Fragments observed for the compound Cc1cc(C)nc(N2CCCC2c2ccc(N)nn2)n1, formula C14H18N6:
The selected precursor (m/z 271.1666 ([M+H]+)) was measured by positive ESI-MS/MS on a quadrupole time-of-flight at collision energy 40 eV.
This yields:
148.088 100 C8H10N3+
176.119 86 C10H14N3+
133.064 62 C7H7N3+
136.088 54 C7H10N3+
124.087 21 C6H10N3+
131.061 21 C8H7N2+
107.061 16 C6H7N2+
146.072 15 C8H8N3+
